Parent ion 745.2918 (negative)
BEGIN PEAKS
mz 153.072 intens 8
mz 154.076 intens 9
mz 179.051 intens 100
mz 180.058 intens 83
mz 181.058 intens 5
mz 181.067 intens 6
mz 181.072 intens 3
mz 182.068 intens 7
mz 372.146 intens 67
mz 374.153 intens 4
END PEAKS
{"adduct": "[2M-H]-", "formula": "C21H21F2NO3", "name": "2'-[(4,4-difluorocyclohexyl)(methyl)carbamoyl]-[1,1'-biphenyl]-2-carboxylic acid", "smiles": "CN(C(=O)c1ccccc1-c1ccccc1C(=O)O)C1CCC(F)(F)CC1", "instrument": "Bruker timsTOF Pro 2", "collision_energy": "60 eV", "ccs": "253.5"}
